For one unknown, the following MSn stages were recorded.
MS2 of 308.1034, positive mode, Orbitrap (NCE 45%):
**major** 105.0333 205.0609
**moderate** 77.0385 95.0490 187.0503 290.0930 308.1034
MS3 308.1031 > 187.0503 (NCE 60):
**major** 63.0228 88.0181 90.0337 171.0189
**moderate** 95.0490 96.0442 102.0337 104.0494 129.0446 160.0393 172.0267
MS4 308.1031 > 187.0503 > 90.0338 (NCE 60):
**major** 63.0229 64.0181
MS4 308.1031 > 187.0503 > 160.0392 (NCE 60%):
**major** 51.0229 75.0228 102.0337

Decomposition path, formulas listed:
C17H14N3O3+ -(C7H7NO)-> C10H7N2O2+ -(C4H3NO2)-> C6H4N+
C17H14N3O3+ -(C7H7NO)-> C10H7N2O2+ -(CHN)-> C9H6NO2+
Identify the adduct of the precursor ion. [M+H]+. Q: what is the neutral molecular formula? C17H13N3O3. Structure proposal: Cc1nc(NC(=O)c2ccccc2)nc2cc3c(cc12)OCO3.
